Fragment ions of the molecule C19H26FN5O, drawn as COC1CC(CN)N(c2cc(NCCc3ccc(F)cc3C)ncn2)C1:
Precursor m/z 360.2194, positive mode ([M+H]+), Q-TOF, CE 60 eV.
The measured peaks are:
287.1311 0.29 | 271.1364 0.40 | 259.1358 0.18 | 220.1326 0.15 | 219.1250 0.15 | 191.1062 1.00 | 189.1143 0.10 | 180.1140 0.11 | 179.0936 0.09 | 175.0984 0.09 | 159.0799 0.08 | 149.0825 0.17 | 148.0748 0.10 | 147.0668 0.09 | 137.0768 0.99 | 135.0661 0.55 | 120.0562 0.09 | 117.0705 0.46 | 115.0547 0.62 | 91.0547 0.25
